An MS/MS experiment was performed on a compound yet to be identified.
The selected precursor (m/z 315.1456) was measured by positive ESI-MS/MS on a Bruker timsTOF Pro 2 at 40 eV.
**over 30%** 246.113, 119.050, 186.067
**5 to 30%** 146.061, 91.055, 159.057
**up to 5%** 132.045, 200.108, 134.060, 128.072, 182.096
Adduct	[M+H]+
Formula	C16H18N4O3
Smiles	CC1(C(=O)O)CCN(C(=O)c2ccccc2Cn2cncn2)C1
